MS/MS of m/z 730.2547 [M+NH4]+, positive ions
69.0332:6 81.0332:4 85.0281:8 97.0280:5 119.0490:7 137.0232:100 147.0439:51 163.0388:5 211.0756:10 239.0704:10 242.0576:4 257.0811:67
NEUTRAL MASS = 712.2215
FORMULA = C32H40O18
GROUPS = ketone; alcohol; glycoside; benzene ring
SMILES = O=C1CC(c2ccc(OC3OC(CO)C(O)C(O)C3OC3OCC(O)(CO)C3O)cc2)Oc2cc(OC3OC(CO)C(O)C(O)C3O)ccc21
NAME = Glucoquiritin apioside
INSTRUMENT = Orbitrap ID-X
COLLISION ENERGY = NCE 60
